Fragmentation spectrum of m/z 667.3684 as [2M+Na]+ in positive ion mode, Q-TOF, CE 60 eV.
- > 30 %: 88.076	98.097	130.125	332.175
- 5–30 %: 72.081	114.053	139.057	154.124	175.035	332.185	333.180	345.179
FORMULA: C17H26N2O4
SMILES: COc1cc(CCNC(=O)N2CCC(C)OC(C)C2)ccc1O
